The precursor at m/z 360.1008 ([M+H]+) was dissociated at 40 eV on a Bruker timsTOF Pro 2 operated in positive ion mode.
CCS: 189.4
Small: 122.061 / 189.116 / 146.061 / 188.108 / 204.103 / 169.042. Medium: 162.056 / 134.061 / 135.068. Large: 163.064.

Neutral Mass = 359.0924
Precursor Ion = C19H19ClNO4+
Fragments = 189.116 C12H15NO+, 163.064 C9H9NO2+, 162.056 C9H8NO2+, 146.061 C9H8NO+, 135.068 C8H9NO+, 134.061 C8H8NO+, 122.061 C7H8NO+
Formula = C19H18ClNO4
Rdbe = 11
Groups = ester; lactam; benzene ring; aryl chloride
Smiles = CC(C)(Oc1ccc(Cl)cc1)C(=O)Oc1ccc2c(c1)CCC(=O)N2
